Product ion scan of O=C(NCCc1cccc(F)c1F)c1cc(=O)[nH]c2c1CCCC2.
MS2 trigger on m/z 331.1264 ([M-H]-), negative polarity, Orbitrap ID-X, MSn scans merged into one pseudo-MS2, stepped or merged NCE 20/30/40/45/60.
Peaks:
41.998 [9] = CNO-
107.030 [4] = C7H4F-
120.046 [53] = C7H6NO-
127.036 [21] = C7H5F2-
148.077 [100] = C9H10NO-
191.082 [11] = C10H11N2O2-
291.114 [6] = C18H15N2O2-
331.126 [37] = C18H17F2N2O2-
